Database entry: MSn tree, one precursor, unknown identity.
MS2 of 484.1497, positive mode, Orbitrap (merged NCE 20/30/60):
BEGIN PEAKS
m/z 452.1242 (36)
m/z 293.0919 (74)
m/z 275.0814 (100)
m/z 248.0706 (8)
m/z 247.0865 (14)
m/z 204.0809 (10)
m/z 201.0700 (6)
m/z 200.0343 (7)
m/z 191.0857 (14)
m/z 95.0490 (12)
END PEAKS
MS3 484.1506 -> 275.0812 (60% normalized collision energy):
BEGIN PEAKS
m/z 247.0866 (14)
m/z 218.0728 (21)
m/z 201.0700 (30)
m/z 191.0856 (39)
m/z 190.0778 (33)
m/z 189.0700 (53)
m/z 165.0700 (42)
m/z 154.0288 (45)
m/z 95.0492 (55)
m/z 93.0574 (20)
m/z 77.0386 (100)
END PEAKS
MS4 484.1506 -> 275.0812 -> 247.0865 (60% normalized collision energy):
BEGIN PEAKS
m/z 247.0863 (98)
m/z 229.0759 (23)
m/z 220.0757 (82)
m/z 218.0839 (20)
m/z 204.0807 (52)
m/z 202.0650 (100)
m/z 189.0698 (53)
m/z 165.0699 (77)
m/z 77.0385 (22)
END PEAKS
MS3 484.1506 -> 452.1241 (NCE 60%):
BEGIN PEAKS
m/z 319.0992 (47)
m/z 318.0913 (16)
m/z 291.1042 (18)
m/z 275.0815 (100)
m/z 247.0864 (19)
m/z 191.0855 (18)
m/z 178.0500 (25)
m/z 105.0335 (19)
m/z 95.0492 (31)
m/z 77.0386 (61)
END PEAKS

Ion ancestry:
C27H22N3O6+ -(C10H11NO4)-> C17H11N2O2+ -(CO)-> C16H11N2O+
C27H22N3O6+ -(CH4O)-> C26H18N3O5+
Q: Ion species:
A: [M+H]+
Q: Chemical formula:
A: C27H21N3O6
Q: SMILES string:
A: COC(=O)c1ccc(C(=O)OC)c(NC(=O)c2c(-c3ccccc3)c(-c3ccccc3)n[nH]c2=O)c1
